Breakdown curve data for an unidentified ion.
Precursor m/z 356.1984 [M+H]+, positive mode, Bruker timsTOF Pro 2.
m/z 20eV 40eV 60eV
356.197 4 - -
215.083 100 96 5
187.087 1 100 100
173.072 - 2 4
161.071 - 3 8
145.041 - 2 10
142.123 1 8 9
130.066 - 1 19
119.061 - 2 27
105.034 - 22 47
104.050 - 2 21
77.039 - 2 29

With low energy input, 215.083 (C12H11N2O2+) is the prominent product ion; with high energy input, 187.087 (C11H11N2O+) is.
Formula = C20H25N3O3
Smiles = O=C(CCCc1nnc(-c2ccccc2)o1)N1CCOC2CCCCC21
